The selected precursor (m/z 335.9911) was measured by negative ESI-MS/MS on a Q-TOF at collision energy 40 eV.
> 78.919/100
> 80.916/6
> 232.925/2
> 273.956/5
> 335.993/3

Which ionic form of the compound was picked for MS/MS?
[M-H]-
Anyone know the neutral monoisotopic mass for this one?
336.9983
Candidate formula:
C11H16BrNO4S
Which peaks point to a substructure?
78.919 = bromide
Proposed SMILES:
COc1cc(C)c(Br)cc1S(=O)(=O)NCCCO
